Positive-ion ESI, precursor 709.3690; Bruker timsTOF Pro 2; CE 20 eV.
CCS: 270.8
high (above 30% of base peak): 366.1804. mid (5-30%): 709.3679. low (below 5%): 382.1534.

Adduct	[2M+Na]+
Formula	C19H25N3O3
